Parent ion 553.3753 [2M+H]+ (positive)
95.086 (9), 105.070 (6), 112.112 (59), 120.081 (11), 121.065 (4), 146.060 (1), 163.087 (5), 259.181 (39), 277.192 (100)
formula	C16H24N2O2
precursor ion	C32H49N4O4+
fragments	277.192 C16H25N2O2+; 259.181 C16H23N2O+; 120.081 C8H10N+; 112.112 C7H14N+; 95.086 C7H11+
groups	alcohol; urea; benzene ring
smiles	c1ccc(CO)cc1CNC(=O)NCC1(CC)CCC1
instrument	Bruker timsTOF Pro 2
collision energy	stepped 20/40/60 eV
ccs	237.6
